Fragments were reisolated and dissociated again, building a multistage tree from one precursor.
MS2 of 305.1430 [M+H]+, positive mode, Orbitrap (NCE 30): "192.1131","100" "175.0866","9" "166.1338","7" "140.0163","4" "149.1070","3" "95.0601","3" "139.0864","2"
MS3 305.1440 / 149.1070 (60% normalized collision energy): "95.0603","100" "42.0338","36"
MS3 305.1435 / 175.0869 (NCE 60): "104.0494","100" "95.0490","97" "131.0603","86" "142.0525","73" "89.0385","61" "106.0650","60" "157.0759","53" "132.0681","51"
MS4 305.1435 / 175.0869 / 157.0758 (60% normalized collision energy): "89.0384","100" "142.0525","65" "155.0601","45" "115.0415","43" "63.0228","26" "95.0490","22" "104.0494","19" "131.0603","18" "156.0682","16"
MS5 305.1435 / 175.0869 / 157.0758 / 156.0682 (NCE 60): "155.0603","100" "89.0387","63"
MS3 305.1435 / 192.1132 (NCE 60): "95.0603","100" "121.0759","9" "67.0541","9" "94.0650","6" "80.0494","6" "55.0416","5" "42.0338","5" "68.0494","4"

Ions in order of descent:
C15H21N4OS+, minus C6H8N2OS gives C9H13N2+
C15H21N4OS+, minus C5H10N2S gives C10H11N2O+, minus H2O gives C10H9N2+, minus H gives C10H8N2+
C15H21N4OS+, minus C5H7NS gives C10H14N3O+
Formula	C15H20N4OS
Smiles	Cc1cscc1NC(=O)N1CCCC(c2ccn(C)n2)C1
